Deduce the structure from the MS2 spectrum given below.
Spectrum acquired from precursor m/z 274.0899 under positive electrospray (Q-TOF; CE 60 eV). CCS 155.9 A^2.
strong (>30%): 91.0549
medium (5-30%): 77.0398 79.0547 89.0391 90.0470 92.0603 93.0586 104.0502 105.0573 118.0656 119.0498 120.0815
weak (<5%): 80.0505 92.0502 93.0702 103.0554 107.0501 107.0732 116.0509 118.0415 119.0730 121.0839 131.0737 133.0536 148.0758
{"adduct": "[M+H]+", "formula": "C15H15NO2S", "smiles": "CNC(=O)c1cccc(CSc2ccccc2O)c1", "name": "3-{[(2-hydroxyphenyl)sulfanyl]methyl}-N-methylbenzamide"}
